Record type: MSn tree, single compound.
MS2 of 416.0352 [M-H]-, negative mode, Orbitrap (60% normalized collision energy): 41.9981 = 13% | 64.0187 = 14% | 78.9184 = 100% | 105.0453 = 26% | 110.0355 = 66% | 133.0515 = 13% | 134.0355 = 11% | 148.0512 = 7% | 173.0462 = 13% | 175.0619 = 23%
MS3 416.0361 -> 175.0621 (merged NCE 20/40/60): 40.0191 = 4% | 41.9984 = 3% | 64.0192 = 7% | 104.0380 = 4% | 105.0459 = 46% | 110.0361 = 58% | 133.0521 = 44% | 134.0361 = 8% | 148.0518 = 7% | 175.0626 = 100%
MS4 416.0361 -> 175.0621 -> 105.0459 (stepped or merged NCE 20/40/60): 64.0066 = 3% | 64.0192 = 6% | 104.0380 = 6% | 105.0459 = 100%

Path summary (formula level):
C17H15BrN5O3- -(C9H8BrNO2)-> C8H7N4O-
From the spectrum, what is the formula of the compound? C17H16BrN5O3
Deduced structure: Cc1c(C(=O)NCC(O)c2cccc(Br)c2)cnn1-c1ccc(=O)[nH]n1
